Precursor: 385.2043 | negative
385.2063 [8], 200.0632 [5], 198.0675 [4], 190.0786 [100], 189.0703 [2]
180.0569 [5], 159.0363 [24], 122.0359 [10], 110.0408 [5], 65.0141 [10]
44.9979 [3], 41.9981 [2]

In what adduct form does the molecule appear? [M-H]-. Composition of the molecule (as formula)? C21H27FN4O2. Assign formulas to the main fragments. 190.0786 C10H9FN3-; 159.0363 C9H4FN2-; 65.0141 C3HN2-. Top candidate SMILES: Cc1cc(NC(=O)CNC2CCCC23CCOCC3)n(-c2ccc(F)cc2)n1. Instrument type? Orbitrap ID-X. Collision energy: NCE 60%.
